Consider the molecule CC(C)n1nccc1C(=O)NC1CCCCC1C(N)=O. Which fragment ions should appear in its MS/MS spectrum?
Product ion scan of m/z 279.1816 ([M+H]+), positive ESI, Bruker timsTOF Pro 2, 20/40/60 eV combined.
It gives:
ions = [(220.109, 100), (109.065, 54), (81.071, 36), (79.055, 16), (95.025, 14), (279.183, 13), (112.051, 7), (77.039, 3), (262.156, 3)]
